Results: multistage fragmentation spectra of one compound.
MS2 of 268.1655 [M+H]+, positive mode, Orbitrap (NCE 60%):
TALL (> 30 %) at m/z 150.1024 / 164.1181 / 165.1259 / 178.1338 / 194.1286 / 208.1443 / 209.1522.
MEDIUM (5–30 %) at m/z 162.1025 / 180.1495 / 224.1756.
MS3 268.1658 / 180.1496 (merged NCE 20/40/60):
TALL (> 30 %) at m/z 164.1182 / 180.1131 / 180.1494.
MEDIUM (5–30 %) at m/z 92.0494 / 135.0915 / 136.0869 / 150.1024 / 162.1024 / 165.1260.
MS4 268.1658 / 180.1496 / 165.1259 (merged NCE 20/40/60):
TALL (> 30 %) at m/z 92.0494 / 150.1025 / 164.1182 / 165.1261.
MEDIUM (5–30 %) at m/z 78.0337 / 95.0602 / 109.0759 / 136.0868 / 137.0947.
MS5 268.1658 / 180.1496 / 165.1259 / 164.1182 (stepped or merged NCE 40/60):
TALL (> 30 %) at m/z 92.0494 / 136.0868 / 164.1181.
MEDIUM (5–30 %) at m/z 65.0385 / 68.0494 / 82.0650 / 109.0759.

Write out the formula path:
C13H22N3O3+, minus C3H4O3 gives C10H18N3+, minus CH3 gives C9H15N3+, minus H gives C9H14N3+
Give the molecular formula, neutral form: C13H21N3O3
Tentative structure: CCN(CCO)c1cc(C(C)(C)C)nc(C(=O)O)n1
